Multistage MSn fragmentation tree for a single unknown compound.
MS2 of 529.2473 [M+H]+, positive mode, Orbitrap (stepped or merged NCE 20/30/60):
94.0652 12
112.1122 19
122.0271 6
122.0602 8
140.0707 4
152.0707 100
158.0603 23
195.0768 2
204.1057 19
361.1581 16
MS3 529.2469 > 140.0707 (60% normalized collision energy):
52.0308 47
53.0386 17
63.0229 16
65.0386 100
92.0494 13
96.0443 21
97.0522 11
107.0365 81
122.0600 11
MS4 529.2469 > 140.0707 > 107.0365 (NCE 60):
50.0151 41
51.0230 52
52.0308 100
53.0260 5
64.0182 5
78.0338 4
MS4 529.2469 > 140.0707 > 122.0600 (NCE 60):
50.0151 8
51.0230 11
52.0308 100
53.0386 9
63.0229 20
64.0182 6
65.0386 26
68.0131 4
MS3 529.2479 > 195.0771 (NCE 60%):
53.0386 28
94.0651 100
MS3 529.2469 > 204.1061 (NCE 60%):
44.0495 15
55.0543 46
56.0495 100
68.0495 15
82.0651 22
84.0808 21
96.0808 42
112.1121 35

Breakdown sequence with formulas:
C27H37N4O5S+ -(C20H27N3O3S)-> C7H10NO2+ -(CH5O)-> C6H5NO+
C27H37N4O5S+ -(C20H27N3O3S)-> C7H10NO2+ -(H2O)-> C7H8NO+
C27H37N4O5S+ -(C18H26N2O2S)-> C9H11N2O3+
C27H37N4O5S+ -(C18H19N3O3)-> C9H18NO2S+
What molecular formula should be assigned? C27H36N4O5S. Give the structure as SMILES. CCS(=O)(=O)N1CCC(C(C)n2c(C)c(C(=O)NCc3c(OC)cc(C)[nH]c3=O)c3ccccc32)CC1.
